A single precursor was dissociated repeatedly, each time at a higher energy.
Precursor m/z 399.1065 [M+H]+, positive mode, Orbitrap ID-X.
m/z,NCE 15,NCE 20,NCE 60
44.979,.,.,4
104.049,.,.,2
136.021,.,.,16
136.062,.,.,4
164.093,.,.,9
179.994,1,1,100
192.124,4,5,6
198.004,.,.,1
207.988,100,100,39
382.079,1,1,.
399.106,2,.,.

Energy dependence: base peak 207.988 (C9H6NOS2+) at low CE -> 179.994 (C8H6NS2+) at high CE.
fragments: 207.988 C9H6NOS2+, 179.994 C8H6NS2+, 136.021 C7H6NS+
formula: C18H18N6OS2
smiles: CCN(CC)c1ncc(C#N)c(NC(=O)CSc2nc3ccccc3s2)n1
name: 2-(1,3-benzothiazol-2-ylsulfanyl)-N-[5-cyano-2-(diethylamino)-4-pyrimidinyl]acetamide
